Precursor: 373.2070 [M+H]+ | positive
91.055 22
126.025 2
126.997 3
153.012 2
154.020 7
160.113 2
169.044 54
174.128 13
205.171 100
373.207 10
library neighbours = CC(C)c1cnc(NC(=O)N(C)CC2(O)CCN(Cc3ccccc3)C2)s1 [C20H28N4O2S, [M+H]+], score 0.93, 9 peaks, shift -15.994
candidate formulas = C17H29FN4O2S (+0.5 ppm), C20H28N4OS (+3.6 ppm), C22H26F2N2O (-4.3 ppm), C12H27F3N8S (-9.2 ppm); 59 CHNOPSFCl formulas within 10 ppm
formula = C20H28N4OS
fragments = 205.171 C13H21N2+; 174.128 C12H16N+; 169.044 C7H9N2OS+; 154.020 C6H6N2OS+; 91.055 C7H7+
smiles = CC(C)c1cnc(NC(=O)N(C)CC2CCN(Cc3ccccc3)C2)s1
instrument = Bruker timsTOF Pro 2
collision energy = stepped 20/40/60 eV
ccs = 189.6
